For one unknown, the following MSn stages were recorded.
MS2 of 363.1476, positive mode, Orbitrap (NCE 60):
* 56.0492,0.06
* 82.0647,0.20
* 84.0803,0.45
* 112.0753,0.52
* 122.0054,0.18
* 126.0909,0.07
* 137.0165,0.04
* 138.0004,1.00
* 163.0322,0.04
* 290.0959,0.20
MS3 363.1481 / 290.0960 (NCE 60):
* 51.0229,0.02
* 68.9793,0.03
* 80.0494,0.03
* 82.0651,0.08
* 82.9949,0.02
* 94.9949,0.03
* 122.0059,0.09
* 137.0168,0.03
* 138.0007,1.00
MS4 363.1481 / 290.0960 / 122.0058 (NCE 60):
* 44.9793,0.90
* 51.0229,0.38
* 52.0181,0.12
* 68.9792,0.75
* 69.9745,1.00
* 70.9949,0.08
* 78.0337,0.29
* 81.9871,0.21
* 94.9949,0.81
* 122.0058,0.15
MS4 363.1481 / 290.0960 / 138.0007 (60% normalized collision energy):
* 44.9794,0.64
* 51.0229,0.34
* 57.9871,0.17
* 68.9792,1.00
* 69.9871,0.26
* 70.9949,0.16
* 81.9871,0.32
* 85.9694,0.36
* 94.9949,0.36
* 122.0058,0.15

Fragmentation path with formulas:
C17H23N4O3S+, minus C3H7NO gives C14H16N3O2S+, minus C8H12N2O2 gives C6H4NS+
C17H23N4O3S+, minus C3H7NO gives C14H16N3O2S+, minus C8H12N2O gives C6H4NOS+
Q: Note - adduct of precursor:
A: [M+H]+
Q: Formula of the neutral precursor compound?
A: C17H22N4O3S
Q: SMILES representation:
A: C1CN(C(C)=O)CCC1c1nc(-c2ccc(CNC(=O)CC)s2)no1
Q: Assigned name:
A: N-({5-[5-(1-ACETYLPIPERIDIN-4-YL)-1,2,4-OXADIAZOL-3-YL]THIOPHEN-2-YL}METHYL)PROPANAMIDE
